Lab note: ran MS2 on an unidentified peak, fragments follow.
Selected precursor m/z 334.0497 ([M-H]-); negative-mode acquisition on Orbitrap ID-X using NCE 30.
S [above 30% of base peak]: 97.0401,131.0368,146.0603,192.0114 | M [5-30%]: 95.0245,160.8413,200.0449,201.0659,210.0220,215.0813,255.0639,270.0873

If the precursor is [M-H]-, then M = 334.0497 + 1.0073 = 335.0570 Da.
Exam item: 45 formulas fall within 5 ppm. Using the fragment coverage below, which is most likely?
C9H14ClN7O3S +0.7 ppm, 95%
C12H15F2N3O2S2 -1.2 ppm, 95%
C14H13N3O5S -1.8 ppm, 95%
C13H11FN5O3P -4.1 ppm, 91%
Parsimony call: C14H13N3O5S (-1.8 ppm, RDBE 10) beats C9H14ClN7O3S, which covers the fragments equally but needs more heteroatom kinds.
Observed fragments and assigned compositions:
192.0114 C9H6NO2S-, loss of C5H6N2O3
146.0603 C9H8NO-, loss of C5H4N2O4S
131.0368 C8H5NO-, loss of C6H7N2O4S
97.0401 C4H5N2O-, loss of C10H7NO4S
95.0245 C4H3N2O-, loss of C10H9NO4S
Which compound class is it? Organoheterocyclic compounds / Benzothiazines
Conclusion: isoxicam, C14H13N3O5S, Cc1cc(NC(=O)C2=C(O)c3ccccc3S(=O)(=O)N2C)no1.
